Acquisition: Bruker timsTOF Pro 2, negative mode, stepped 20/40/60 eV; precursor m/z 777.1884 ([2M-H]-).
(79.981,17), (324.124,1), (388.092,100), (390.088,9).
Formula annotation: C17H19N5O2S2. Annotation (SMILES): Cc1sc2nc(-c3cccnc3)nc(N3CCC(S(N)(=O)=O)C3)c2c1C.
